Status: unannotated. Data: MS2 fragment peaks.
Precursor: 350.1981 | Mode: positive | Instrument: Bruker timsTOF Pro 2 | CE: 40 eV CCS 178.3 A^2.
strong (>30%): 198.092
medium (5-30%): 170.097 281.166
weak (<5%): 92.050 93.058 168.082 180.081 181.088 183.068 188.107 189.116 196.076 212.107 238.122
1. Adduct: [M+H]+
2. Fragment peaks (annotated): 281.166 C18H21N2O+; 198.092 C13H12NO+; 170.097 C12H12N+
3. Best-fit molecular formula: C20H23N5O
4. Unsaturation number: 12
5. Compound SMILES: c1ccc(COc2cccc(CN3CCCC(n4cncn4)C3)c2)nc1
